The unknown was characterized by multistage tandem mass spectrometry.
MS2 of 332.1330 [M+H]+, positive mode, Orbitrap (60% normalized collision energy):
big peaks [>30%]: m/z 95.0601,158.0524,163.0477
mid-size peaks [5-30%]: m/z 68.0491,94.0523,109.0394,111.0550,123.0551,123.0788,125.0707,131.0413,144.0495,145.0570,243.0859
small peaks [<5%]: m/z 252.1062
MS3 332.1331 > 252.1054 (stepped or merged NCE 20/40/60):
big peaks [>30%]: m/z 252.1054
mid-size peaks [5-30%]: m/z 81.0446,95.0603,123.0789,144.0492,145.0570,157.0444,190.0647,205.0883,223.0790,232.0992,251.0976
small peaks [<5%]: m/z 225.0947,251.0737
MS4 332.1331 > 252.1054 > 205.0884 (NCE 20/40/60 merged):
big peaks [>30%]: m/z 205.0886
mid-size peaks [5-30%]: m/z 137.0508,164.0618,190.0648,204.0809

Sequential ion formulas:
C13H17F3N5O2+ -(C2H5FO2)-> C11H12F2N5+ -(CH2FN)-> C10H10FN4+
Determine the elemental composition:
C13H16F3N5O2
What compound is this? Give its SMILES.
COC(C(=O)NCc1cc(C(F)(F)F)nn1C)c1cnn(C)c1
